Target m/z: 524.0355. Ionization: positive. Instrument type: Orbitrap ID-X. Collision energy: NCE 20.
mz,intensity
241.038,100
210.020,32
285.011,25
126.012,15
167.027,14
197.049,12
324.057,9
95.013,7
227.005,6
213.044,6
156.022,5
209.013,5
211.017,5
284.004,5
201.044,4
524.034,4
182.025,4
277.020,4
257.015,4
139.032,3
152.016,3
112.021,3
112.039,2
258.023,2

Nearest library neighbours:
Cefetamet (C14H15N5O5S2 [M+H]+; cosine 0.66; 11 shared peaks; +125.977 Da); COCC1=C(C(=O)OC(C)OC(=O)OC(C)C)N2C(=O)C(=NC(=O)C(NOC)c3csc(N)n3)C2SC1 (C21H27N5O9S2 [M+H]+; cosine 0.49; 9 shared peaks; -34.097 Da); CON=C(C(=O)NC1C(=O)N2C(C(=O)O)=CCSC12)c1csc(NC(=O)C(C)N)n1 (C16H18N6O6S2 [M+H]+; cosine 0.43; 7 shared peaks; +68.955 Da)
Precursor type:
[M+H]+
Formula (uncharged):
C19H17N5O7S3
Structure, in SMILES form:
CON=C(C(=O)NC1C(=O)N2C(C(=O)O)=C(CSC(=O)c3ccco3)CSC12)c1csc(N)n1
Structure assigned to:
Ceftiofur
